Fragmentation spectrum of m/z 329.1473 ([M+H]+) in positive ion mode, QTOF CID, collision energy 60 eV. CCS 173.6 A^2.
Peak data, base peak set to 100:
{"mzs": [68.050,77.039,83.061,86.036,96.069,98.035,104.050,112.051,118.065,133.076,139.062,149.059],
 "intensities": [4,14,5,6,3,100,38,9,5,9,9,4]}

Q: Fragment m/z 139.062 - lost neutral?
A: C9H10N4O
Q: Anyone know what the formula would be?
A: C14H16N8O2
Q: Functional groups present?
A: amide, benzene ring
Q: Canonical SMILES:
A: CC(C(=O)N(C)Cc1n[nH]c(=O)[nH]1)n1nnc(-c2ccccc2)n1
